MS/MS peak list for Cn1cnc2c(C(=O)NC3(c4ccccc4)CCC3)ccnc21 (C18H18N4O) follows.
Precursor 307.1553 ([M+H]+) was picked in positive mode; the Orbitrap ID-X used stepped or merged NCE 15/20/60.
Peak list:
<masses>91.0538 103.0538 116.0617 129.0695 131.0854 150.0658 177.0771</masses>
<heights>47 29 6 6 68 30 100</heights>
<assignment>"C7H7+" "C8H7+" "C9H8+" "C10H9+" "C10H11+" "" "C8H9N4O+"</assignment>
